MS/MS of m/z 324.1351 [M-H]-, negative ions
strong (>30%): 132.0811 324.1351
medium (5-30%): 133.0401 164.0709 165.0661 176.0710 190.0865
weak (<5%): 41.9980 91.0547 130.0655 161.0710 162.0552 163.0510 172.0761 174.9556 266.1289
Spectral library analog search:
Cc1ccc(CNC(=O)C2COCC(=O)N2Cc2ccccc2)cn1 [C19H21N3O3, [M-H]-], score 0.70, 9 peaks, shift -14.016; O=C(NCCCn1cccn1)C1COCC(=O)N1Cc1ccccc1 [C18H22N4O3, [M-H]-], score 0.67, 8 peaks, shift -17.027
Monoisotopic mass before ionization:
325.1426
What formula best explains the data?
C18H19N3O3
Annotated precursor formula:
C18H18N3O3-
Fragment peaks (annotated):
190.0865 C11H12NO2-, 176.0710 C10H10NO2-, 172.0761 C11H10NO-, 164.0709 C9H10NO2-, 133.0401 C7H5N2O-, 132.0811 C9H10N-, 91.0547 C7H7-, 41.9980 CNO-
Assigned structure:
O=C(NCc1ccccn1)C1COCC(=O)N1Cc1ccccc1
MS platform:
Orbitrap ID-X
Energy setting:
NCE 20/30/60 merged
